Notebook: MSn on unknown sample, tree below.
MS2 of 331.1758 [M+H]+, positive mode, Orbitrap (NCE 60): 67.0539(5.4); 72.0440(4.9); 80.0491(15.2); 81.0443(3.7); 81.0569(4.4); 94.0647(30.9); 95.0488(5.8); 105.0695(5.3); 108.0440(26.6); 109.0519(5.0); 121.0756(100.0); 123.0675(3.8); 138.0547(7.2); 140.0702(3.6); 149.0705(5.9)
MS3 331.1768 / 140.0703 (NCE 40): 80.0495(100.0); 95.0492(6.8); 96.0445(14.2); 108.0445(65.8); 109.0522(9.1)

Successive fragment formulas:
C17H23N4O3+, minus C10H13N3O gives C7H10NO2+
formula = C17H22N4O3
smiles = CCOc1ccc(NC(=O)NC2CCc3[nH]ncc3C2)cc1OC
